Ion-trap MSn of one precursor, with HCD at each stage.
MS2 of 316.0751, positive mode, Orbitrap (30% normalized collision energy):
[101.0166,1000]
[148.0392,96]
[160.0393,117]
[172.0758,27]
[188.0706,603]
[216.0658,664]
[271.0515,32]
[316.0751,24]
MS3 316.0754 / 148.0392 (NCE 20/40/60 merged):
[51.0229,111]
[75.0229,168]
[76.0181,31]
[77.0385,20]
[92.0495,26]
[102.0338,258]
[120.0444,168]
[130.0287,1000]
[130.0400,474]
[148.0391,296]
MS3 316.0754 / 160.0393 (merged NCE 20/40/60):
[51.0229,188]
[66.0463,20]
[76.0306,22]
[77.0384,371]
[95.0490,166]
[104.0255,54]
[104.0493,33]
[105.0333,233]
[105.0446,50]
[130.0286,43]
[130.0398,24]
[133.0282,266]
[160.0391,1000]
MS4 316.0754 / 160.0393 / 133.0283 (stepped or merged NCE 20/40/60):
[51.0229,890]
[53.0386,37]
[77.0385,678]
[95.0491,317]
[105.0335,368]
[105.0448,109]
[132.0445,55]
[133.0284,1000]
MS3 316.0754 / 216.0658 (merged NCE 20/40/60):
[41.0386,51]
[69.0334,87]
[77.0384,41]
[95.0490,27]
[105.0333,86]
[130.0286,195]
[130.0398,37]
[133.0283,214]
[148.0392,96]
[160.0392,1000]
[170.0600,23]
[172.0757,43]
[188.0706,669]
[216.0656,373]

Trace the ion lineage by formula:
C15H14N3O3S+, minus C7H8N2OS gives C8H6NO2+
C15H14N3O3S+, minus C6H8N2OS gives C9H6NO2+, minus CHN gives C8H5O2+
C15H14N3O3S+, minus C3H4N2S gives C12H10NO3+
1. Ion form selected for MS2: [M+H]+
2. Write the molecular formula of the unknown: C15H13N3O3S
3. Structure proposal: O=C(CCCN1C(=O)c2ccccc2C1=O)Nc1nccs1
